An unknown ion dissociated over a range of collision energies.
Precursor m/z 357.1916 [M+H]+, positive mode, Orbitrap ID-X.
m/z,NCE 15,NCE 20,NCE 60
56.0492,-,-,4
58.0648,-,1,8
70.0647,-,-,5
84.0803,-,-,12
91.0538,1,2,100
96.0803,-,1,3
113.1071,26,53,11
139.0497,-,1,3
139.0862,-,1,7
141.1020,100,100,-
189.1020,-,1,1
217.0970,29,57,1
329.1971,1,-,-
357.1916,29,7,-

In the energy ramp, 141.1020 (C7H13N2O+) starts as the base peak and 91.0538 (C7H7+) ends as it.
{"formula": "C19H24N4O3", "smiles": "O=C(NC1CCN(Cc2ccccc2)C1=O)N1CCN(C2CC2)C(=O)C1"}
